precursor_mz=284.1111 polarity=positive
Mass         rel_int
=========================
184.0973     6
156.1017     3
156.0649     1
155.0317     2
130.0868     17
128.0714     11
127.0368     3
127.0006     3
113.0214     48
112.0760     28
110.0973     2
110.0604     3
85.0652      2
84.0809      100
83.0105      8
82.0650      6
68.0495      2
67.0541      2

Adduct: [M+H]+
Monoisotopic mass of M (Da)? 283.1031
What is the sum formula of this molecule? C11H16F3NO4
Top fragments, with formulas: 113.0214 C3H4F3O+, 112.0760 C6H10NO+, 84.0809 C5H10N+
Groups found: carboxylic acid, amide, pyrrolidine, trifluoromethyl
Annotated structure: CC1(C(=O)O)CCN(C(=O)CCOCC(F)(F)F)C1
Which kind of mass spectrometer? Bruker timsTOF Pro 2
Which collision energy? 40 eV
CCS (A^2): 157.5
